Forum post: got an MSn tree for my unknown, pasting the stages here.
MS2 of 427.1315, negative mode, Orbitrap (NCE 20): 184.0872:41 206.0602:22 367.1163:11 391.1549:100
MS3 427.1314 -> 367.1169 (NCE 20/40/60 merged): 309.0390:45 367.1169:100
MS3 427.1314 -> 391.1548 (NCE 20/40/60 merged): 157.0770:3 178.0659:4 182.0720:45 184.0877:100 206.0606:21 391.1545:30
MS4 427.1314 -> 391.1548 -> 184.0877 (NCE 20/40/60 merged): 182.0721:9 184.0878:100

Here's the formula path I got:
C25H20ClN4O- -(ClH)-> C25H19N4O- -(C14H9NO)-> C11H10N3-
1. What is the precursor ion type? [M+Cl]-
2. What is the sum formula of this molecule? C25H20N4O
3. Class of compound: Benzenoids > Fluorenes
4. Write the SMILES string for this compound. Cc1ncc(NC(=O)NC2c3ccccc3-c3ccccc32)c(-c2ccccc2)n1
5. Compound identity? TrkA-IN-1
